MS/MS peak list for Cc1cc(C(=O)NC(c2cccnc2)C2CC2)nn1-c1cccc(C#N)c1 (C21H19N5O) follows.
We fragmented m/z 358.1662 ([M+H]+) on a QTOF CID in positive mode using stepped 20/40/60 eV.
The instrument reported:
90.0469 3 C7H6+
103.0549 4 C8H7+
114.0347 3 C8H4N+
115.0551 5 C9H7+
117.0580 70 C8H7N+
128.0501 3 C9H6N+
130.0660 89 C9H8N+
132.0815 87 C9H10N+
141.0455 4 C9H5N2+
155.0615 6 C10H7N2+
167.0490 10
175.0874 4 C10H11N2O+
210.0674 60 C12H8N3O+
358.1671 100 C21H20N5O+
